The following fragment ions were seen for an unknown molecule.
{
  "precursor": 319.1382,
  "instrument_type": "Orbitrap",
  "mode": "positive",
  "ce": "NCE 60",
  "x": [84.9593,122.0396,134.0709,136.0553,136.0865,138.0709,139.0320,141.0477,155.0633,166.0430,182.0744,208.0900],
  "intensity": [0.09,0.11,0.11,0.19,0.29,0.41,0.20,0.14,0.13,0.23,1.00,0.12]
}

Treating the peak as [M+H]+ leaves a neutral of 319.1382 - 1.0073 = 318.1309 Da.
21 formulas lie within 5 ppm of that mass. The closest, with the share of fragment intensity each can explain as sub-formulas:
C12H24F2O5S -1.0 ppm, 48%
C16H19FN4S -1.6 ppm, 97%
C10H18F4N4O3 -1.8 ppm, 45%
C11H22F3N2O3P -3.4 ppm, 45%
C11H22N6OS2 +4.0 ppm, 74%
m/z 138.0709 is explained by C16H19FN4S as C8H9FN+; no subformula of C11H22N6OS2 matches it.
Given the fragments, C16H19FN4S is the most plausible formula (-1.6 ppm; RDBE 9).
Fragment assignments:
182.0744 C8H12N3S+, loss of C8H8FN
166.0430 C7H8N3S+, loss of C9H12FN
141.0477 C6H9N2S+, loss of C10H11FN2
139.0320 C6H7N2S+, loss of C10H13FN2
138.0709 C8H9FN+, loss of C8H11N3S
136.0865 C7H10N3+, loss of C9H10FNS
136.0553 C8H7FN+, loss of C8H13N3S
Q: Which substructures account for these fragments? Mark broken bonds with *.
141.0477 *c1nc(SC)ncc1C
139.0320 *c1nc(SC)ncc1C
Identified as CSc1ncc(C)c(N2CCN(c3ccc(F)cc3)CC2)n1 (molecular formula C16H19FN4S).
